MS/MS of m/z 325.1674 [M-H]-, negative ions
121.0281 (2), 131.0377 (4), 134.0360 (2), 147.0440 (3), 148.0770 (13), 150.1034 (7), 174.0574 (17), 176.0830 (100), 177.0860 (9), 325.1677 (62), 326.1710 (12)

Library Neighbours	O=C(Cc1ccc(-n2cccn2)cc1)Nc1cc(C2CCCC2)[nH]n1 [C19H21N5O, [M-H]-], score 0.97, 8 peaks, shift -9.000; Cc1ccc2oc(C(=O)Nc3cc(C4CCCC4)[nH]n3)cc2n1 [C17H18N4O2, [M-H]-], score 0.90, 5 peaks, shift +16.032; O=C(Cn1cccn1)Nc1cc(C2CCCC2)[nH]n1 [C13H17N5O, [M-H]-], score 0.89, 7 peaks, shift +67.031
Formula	C18H22N4O2
Fragments	176.0830 C9H10N3O-; 174.0574 C10H8NO2-; 150.1034 C8H12N3-; 148.0770 C9H10NO-; 147.0440 C9H7O2-
Groups	amide; benzene ring; pyrazole
Smiles	CC(=O)Nc1ccc(CC(=O)Nc2cc(C3CCCC3)[nH]n2)cc1
Name	N-(5-cyclopentyl-1H-pyrazol-3-yl)-2-(4-acetamidophenyl)acetamide
Instrument	Bruker timsTOF Pro 2
Collision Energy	20/40/60 eV combined
Ccs	193.5
